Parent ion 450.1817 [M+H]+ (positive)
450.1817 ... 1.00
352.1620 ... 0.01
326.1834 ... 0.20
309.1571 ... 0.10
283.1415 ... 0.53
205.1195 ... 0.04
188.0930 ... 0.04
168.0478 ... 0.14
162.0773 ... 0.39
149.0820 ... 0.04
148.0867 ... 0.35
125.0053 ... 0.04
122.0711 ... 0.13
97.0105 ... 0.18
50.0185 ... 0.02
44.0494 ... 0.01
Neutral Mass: 449.1746
Candidate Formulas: C22H37Cl2NS2 (-0.1 ppm), C21H23N9OS (-0.5 ppm), C22H29Cl2N5O (-1.1 ppm), C18H24FN9O2S (-3.0 ppm); 100 CHNOPSFCl formulas within 5 ppm
Formula: C21H23N9OS
Precursor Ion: C21H24N9OS+
Fragments: 326.1834 C15H20N9+; 309.1571 C15H17N8+; 283.1415 C13H15N8+; 168.0478 C8H10NOS+; 162.0773 C7H8N5+; 148.0867 C8H10N3+; 122.0711 C6H8N3+; 97.0105 C5H5S+
Rdbe: 15
Groups: amide, piperazine, thiophene, pyrazole, pyrimidine
Smiles: O=C(Cc1cccs1)NCCn1ncc2c(N3CCN(c4ncccn4)CC3)ncnc21
Instrument: Orbitrap ID-X
Collision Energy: NCE 20/45/60 merged
